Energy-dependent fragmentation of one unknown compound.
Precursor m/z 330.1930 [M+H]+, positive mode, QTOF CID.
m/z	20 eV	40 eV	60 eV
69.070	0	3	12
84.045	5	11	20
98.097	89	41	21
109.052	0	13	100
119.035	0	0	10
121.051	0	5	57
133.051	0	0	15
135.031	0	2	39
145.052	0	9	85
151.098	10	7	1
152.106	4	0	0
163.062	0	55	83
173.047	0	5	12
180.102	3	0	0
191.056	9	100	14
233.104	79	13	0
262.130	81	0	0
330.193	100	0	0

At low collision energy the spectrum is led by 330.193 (C17H24N5O2+); at high energy, 109.052 (C4H5N4+) takes over.
Q: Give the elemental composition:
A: C17H23N5O2
Q: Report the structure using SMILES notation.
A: CC(C)n1cc(C#N)c(NC(=O)C2CC(=O)N(C3CCCC3)C2)n1
Q: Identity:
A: N-[4-cyano-1-(propan-2-yl)-1H-pyrazol-3-yl]-1-cyclopentyl-5-oxopyrrolidine-3-carboxamide
